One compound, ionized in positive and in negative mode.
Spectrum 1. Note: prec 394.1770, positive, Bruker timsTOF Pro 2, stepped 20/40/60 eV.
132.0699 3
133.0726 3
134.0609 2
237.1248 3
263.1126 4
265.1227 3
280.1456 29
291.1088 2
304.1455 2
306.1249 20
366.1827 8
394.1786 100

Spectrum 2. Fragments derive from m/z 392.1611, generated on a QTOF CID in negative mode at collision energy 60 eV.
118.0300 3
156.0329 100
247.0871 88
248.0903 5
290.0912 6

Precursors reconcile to 393.1697 from 394.1770 as [M+H]+; 393.1684 from 392.1611 as [M-H]-.
FORMULA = C22H23N3O4
FRAGMENTS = from the [M+H]+ precursor, 366.1827 C21H24N3O3+, 306.1249 C18H16N3O2+, 280.1456 C17H18N3O+
SMILES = COc1ccc(-c2cc(NC(=O)C3COCCO3)n(-c3cccc(C)c3)n2)cc1
